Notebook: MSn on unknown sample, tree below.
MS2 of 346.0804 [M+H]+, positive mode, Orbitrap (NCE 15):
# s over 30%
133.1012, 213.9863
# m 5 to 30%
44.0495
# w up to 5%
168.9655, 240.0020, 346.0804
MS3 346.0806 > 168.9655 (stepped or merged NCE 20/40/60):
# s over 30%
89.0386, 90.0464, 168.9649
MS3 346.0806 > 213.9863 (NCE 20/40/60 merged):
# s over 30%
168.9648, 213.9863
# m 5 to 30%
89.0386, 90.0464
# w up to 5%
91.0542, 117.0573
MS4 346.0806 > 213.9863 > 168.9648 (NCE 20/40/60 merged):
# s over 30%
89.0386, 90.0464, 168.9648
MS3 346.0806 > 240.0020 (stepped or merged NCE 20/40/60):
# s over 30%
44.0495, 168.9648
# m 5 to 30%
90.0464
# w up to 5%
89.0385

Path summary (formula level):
C18H21BrNO+ -(C11H15NO)-> C7H6Br+
C18H21BrNO+ -(C10H12)-> C8H9BrNO+ -(CH3NO)-> C7H6Br+
C18H21BrNO+ -(C8H10)-> C10H11BrNO+
FORMULA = C18H20BrNO
SMILES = Cc1ccc(C)c(C(C)NC(=O)Cc2ccc(Br)cc2)c1
